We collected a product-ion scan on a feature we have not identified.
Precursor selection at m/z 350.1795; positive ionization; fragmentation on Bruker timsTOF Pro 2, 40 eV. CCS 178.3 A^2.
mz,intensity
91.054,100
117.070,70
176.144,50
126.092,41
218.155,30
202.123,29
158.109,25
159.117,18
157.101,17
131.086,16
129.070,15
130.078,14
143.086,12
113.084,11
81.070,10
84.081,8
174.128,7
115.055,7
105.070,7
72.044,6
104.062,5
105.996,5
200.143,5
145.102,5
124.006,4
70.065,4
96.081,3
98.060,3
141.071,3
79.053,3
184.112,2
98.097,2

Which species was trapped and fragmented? [M+H]+
Predicted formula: C19H27NO3S
Can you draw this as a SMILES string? O=C(CS(=O)(=O)C1CCCC1)N1CCCCC1Cc1ccccc1
What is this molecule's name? 1-(2-benzylpiperidin-1-yl)-2-(cyclopentanesulfonyl)ethan-1-one
